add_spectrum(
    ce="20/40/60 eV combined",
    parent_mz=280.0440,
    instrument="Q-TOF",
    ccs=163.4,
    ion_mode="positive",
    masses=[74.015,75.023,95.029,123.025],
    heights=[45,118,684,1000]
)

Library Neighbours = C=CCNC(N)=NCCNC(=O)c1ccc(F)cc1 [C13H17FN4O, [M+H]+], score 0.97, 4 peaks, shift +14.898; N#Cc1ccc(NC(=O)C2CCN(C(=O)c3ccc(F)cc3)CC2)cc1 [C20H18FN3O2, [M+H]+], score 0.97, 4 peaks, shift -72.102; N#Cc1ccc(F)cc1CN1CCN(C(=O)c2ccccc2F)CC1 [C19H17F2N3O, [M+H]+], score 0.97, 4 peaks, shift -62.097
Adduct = [M+H]+
Neutral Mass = 279.0365
Formula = C13H10FNO3S
Fragments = 123.025 C7H4FO+; 95.029 C6H4F+; 75.023 C6H3+; 74.015 C6H2+
Smiles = COC(=O)c1csc(NC(=O)c2cccc(F)c2)c1
